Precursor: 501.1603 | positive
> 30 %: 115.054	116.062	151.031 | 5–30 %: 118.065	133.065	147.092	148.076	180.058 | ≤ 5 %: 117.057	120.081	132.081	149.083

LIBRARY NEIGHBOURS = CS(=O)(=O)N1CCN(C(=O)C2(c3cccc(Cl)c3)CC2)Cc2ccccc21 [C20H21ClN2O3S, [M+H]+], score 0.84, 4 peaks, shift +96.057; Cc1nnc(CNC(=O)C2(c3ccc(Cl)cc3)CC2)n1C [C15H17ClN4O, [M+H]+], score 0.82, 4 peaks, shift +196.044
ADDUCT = [M+H]+
FORMULA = C26H29ClN2O4S
FRAGMENTS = 151.031 C9H8Cl+, 116.062 C9H8+, 115.054 C9H7+
GROUPS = alcohol; methoxy; tertiary amine; aniline nitrogen; sulfonamide; benzene ring; aryl chloride
SMILES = COc1ccc(S(=O)(=O)N(CCO)c2ccccc2CN(C)CC=Cc2ccc(Cl)cc2)cc1
NAME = kn-93
INSTRUMENT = Orbitrap ID-X
COLLISION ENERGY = 60% (normalized)
